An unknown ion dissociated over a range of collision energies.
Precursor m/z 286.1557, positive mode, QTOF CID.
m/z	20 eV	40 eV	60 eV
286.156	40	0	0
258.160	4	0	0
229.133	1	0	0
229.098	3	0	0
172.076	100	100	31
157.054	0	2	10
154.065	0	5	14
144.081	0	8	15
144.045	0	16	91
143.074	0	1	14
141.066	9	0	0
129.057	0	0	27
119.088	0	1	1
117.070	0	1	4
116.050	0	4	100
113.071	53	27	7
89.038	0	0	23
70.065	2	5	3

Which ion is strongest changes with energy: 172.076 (C11H10NO+) at the low end, 116.050 (C8H6N+) at the high end.
Which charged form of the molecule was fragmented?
[M+H]+
Annotate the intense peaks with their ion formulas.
172.076 C11H10NO+, 154.065 C11H8N+, 144.081 C10H10N+, 144.045 C9H6NO+, 143.074 C10H9N+, 129.057 C9H7N+, 116.050 C8H6N+, 113.071 C5H9N2O+
Give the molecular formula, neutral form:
C16H19N3O2
Best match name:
4-(1-ethyl-1H-indole-2-carbonyl)-6-methylpiperazin-2-one
2D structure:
CCn1c(C(=O)N2CC(=O)NC(C)C2)cc2ccccc21
